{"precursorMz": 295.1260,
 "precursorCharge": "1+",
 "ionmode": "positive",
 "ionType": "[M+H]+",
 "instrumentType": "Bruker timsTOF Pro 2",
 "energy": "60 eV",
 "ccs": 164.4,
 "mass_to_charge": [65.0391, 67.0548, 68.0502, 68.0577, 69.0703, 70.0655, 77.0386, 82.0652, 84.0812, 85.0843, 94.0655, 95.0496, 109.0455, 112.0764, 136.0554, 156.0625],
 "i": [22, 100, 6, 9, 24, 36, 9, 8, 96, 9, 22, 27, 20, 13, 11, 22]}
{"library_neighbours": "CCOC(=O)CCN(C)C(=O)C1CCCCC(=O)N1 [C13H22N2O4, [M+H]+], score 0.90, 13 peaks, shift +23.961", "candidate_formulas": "C15H16F2N2O2 (+2.5 ppm), C13H21F2O3P (-3.1 ppm), C9H18N4O7 (+4.0 ppm), C9H18F4N2O4 (-5.3 ppm); 31 CHNOPSFCl formulas within 10 ppm", "formula": "C15H16F2N2O2", "diagnostic_ions": "77.0386 = phenyl", "groups": "amide; lactam; benzene ring; aryl fluoride", "smiles": "O=C1CCCCC(C(=O)N2CCc3c(F)ccc(F)c32)N1", "name": "7-(4,7-difluoro-2,3-dihydro-1H-indole-1-carbonyl)azepan-2-one"}
